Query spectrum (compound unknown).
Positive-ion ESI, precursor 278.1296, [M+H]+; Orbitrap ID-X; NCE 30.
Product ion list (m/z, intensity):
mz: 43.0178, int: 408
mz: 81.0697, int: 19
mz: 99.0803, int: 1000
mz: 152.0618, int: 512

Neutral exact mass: 277.1227. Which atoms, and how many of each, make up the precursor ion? C14H17FN3O2+. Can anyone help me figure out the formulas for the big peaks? 152.0618 C7H7FN3+, 99.0803 C6H11O+, 43.0178 C2H3O+. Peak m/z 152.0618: C7H7FN3+. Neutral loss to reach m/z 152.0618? C7H10O2. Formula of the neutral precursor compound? C14H16FN3O2. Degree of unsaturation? 8. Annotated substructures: amide, benzene ring, pyrazole, aryl fluoride. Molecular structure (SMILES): CC1CC(C)C(C(=O)Nc2n[nH]c3cc(F)ccc23)O1.
